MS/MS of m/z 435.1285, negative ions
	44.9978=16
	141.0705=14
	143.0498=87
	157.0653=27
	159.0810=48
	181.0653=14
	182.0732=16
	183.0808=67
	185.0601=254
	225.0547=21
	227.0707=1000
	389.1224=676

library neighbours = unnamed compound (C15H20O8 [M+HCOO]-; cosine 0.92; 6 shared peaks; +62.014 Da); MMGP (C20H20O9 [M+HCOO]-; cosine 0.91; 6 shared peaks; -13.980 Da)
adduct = [M+HCOO]-
neutral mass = 390.1315
candidate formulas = C19H17F3N4O2 (-0.2 ppm), C15H22F4O7 (+0.3 ppm), C20H21F2N2O2P (-1.5 ppm), C20H22O8 (-3.0 ppm); 72 CHNOPSFCl formulas within 5 ppm
formula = C20H22O8
precursor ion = C21H23O10-
fragments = 389.1224 C20H21O8-; 227.0707 C14H11O3-; 183.0808 C13H11O-; 143.0498 C10H7O-
class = Stilbenes / Stilbene glycosides
groups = phenol, alcohol, glycoside, benzene ring
smiles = OCC1OC(Oc2cc(O)cc(C=Cc3ccc(O)cc3)c2)C(O)C(O)C1O
name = Resveratrol 3-Glucoside
reported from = Vitis vinifera, Picea sitchensis and 46 more
instrument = Orbitrap ID-X
collision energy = merged NCE 15/20/60
